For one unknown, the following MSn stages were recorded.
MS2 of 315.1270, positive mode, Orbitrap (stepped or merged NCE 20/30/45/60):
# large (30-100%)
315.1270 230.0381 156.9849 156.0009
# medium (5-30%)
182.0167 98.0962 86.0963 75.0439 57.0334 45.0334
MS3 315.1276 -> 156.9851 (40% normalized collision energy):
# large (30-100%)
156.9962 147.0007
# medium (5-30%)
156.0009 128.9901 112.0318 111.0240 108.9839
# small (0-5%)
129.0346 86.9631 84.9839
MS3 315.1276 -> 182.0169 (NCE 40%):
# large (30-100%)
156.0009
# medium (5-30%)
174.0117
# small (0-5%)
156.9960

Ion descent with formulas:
C15H21ClFN2O2+ -(C8H18N2O)-> C7H3ClFO+
C15H21ClFN2O2+ -(C6H15NO2)-> C9H6ClFN+
adduct	[M+H]+
formula	C15H20ClFN2O2
smiles	O=C(NC(CO)CN1CCCCC1)c1cc(F)cc(Cl)c1
